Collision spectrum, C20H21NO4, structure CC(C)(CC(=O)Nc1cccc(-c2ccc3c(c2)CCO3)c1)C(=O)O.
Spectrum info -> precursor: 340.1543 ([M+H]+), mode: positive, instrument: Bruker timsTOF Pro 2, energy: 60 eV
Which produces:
128.0629: 39; 139.0548: 116 = C11H7+; 141.0705: 61 = C11H9+; 151.0547: 179 = C12H7+; 152.0629: 1000 = C12H8+; 155.0852: 37 = C12H11+; 165.0707: 659 = C13H9+; 166.0773: 329 = C13H10+; 167.0496: 50 = C12H7O+; 167.0860: 486 = C13H11+; 168.0569: 57 = C12H8O+; 176.0632: 244 = C14H8+; 177.0702: 347 = C14H9+; 183.0808: 228 = C13H11O+; 193.0884: 31; 194.0733: 192 = C14H10O+; 195.0814: 462 = C14H11O+; 210.0924: 113 = C14H12NO+; 212.1081: 30 = C14H14NO+; 252.1386: 50 = C17H18NO+
Collision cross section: 191.1
